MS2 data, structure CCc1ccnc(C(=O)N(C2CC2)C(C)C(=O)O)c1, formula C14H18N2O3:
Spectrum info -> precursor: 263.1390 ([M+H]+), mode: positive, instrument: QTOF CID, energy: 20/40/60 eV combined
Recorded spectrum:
106.066	100	C7H8N+
84.081	32	C5H10N+
77.039	27	C6H5+
263.140	23	C14H19N2O3+
79.054	21
134.060	15	C8H8NO+
217.134	5	C13H17N2O+
152.071	5
CCS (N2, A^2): 158.6
